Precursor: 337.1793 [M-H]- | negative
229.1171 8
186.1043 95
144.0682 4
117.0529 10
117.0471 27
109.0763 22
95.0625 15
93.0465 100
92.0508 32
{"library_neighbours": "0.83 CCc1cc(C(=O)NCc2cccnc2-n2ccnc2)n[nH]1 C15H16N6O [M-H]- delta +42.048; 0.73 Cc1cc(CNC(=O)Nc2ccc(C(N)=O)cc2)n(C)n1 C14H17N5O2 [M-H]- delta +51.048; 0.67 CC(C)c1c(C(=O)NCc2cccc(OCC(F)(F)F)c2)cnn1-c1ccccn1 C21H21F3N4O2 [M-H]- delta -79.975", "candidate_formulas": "C18H22N6O (+3.2 ppm), C14H27FN2O6 (+3.7 ppm), C10H26N8O3S (+5.1 ppm), C16H32FO2PS (+6.2 ppm); 34 CHNOPSFCl formulas within 10 ppm", "formula": "C18H22N6O", "groups": "amide, pyridine, imidazole, pyrazole", "smiles": "Cc1nc(CNC(=O)c2cnn(-c3ccccn3)c2C(C)C)[nH]c1C", "instrument": "Bruker timsTOF Pro 2", "collision_energy": "40 eV", "ccs": "193.8"}
